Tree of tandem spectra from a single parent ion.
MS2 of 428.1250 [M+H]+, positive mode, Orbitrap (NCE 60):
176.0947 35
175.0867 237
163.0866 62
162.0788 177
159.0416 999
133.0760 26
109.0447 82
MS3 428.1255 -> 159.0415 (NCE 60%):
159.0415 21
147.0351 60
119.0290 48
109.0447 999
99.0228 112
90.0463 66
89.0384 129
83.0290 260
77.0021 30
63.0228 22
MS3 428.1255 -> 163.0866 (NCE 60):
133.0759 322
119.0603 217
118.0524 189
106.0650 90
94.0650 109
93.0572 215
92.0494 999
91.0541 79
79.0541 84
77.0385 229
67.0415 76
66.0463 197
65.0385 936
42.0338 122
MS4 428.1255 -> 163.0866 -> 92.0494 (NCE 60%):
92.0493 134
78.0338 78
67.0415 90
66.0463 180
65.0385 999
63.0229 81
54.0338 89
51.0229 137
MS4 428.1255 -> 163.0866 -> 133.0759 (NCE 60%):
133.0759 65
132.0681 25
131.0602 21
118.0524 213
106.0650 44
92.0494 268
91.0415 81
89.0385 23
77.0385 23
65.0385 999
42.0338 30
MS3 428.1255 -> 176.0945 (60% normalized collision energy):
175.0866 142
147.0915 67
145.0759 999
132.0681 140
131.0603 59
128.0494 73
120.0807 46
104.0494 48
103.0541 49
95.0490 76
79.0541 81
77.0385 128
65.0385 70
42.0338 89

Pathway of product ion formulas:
C19H21F3N3O3S+ -(C11H15N3O3S)-> C8H6F3+
C19H21F3N3O3S+ -(C10H10F3NO2S)-> C9H11N2O+ -(C3H5NO)-> C6H6N+
C19H21F3N3O3S+ -(C10H10F3NO2S)-> C9H11N2O+ -(CH2O)-> C8H9N2+
C19H21F3N3O3S+ -(C9H9F3NO2S)-> C10H12N2O+
formula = C19H20F3N3O3S
smiles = c1cc(CS(=O)(=O)NCCn2nc(C)c(-c3ccco3)c2C)ccc1C(F)(F)F
